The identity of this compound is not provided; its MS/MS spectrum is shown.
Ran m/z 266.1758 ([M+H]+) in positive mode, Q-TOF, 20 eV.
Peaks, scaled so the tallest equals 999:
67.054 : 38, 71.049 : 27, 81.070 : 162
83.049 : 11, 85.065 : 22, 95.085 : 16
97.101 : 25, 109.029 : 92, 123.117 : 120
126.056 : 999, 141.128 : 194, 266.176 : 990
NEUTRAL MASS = 265.1678
FORMULA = C15H23NO3
SMILES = Cc1ccc(C(=O)NC2CCCOC2CC(C)C)o1
